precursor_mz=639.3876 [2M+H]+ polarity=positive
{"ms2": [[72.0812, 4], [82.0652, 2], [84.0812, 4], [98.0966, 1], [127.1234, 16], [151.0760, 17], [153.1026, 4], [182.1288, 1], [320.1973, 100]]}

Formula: C17H25N3O3
Diagnostic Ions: 84.0812 = tetrahydropyridinium (piperidine type)
Smiles: COc1ccc(CNC(=O)N2CCN3CCC2CC3)c(OC)c1
Instrument: Bruker timsTOF Pro 2
Collision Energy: stepped 20/40/60 eV
Ccs: 253.8
